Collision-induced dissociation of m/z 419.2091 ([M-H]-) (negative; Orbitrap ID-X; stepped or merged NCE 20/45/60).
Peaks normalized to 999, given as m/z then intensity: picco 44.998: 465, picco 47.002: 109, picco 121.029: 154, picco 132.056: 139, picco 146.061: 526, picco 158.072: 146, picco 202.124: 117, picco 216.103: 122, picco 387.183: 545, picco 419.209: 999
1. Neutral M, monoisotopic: 420.2161
2. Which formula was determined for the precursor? C24H27N4O3-
3. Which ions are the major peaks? 387.183 C23H23N4O2-, 158.072 C9H8N3-, 146.061 C9H8NO-
4. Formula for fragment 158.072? C9H8N3-
5. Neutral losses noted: CH4O (methanol) to 387.183
6. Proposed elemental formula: C24H28N4O3
7. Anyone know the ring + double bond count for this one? 13
8. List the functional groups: amide, methoxy, benzene ring, piperidine, imidazole
9. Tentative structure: COCCn1c(NC(=O)C2(C)CCCN(C(=O)c3ccccc3)C2)nc2ccccc21
